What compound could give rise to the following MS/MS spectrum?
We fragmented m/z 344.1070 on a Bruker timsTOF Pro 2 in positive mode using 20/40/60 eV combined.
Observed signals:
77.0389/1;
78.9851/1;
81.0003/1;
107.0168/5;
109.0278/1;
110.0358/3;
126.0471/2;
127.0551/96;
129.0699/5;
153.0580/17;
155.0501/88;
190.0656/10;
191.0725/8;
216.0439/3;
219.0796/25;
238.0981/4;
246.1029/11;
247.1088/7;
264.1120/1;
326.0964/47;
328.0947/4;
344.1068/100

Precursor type [M+H]+; M(neutral) = 344.1070 - 1.0073 = 343.0997 Da.
77 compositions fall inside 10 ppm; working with C17H17N3O3S (+1.9 ppm; RDBE 11).
Main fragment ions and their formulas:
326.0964 C17H16N3O2S+, loss of water (H2O)
246.1029 C16H12N3+, loss of CH6O3S
155.0501 C11H7O+, loss of C6H11N3O2S
129.0699 C10H9+, loss of C7H9N3O3S
127.0551 C10H7+, loss of C7H11N3O3S
Parts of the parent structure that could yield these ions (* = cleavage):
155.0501 *C(=O)c1ccc2ccccc2c1
129.0699 *c1ccc2ccccc2c1
127.0551 *c1ccc2ccccc2c1
The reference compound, C(CS(C)(=O)=O)n1ccc(NC(=O)c2ccc3ccccc3c2)n1, has the formula C17H17N3O3S.
